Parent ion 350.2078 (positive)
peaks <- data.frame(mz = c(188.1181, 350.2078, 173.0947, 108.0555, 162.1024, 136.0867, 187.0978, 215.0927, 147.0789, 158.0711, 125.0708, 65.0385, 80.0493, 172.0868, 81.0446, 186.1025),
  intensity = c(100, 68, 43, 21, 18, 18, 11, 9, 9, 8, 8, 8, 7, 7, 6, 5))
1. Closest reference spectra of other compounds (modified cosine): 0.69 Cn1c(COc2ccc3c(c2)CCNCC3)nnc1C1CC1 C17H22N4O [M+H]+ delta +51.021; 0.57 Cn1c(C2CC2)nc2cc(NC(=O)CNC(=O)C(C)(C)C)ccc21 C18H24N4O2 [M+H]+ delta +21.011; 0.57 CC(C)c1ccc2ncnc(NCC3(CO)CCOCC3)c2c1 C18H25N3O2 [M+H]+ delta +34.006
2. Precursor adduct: [M+H]+
3. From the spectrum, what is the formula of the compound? C19H23N7
4. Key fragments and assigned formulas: 188.1181 C11H14N3+, 173.0947 C10H11N3+, 108.0555 C5H6N3+
5. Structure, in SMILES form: c1cc(C2CC2)nn2c(C3CCN(c4ncc(CC)cn4)CC3)nnc12
6. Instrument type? Orbitrap ID-X, MSn scans merged into one pseudo-MS2
7. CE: stepped or merged NCE 20/40/60
